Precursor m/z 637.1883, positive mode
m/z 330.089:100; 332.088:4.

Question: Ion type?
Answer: [2M+Na]+
Question: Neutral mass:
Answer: 307.0991
Question: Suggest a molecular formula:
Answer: C14H17N3O3S
Question: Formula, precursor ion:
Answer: C28H34N6NaO6S2+
Question: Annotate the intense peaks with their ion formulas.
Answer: 330.089 C14H17N3NaO3S+
Question: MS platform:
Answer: Bruker timsTOF Pro 2
Question: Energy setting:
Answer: 40 eV
Question: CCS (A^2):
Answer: 252.9
